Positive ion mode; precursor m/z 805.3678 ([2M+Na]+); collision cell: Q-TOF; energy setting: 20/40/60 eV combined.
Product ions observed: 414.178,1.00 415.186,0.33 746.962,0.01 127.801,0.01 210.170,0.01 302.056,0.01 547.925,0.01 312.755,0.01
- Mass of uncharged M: 391.1896
- PRECURSOR_FORMULA: C46H50N6NaO6+
- Identify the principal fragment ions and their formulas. 414.178 C23H25N3NaO3+
- Can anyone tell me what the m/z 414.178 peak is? C23H25N3NaO3+
- Provide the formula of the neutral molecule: C23H25N3O3
- DBE: 13
- Does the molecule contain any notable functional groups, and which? amide, methoxy, benzene ring, pyridine
- Structure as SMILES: C(=O)(CCC)Nc1cccc(CNC(=O)c2cc3ccc(OC)cc3nc2C)c1
- What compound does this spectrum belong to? N-[(3-butanamidophenyl)methyl]-7-methoxy-2-methylquinoline-3-carboxamide
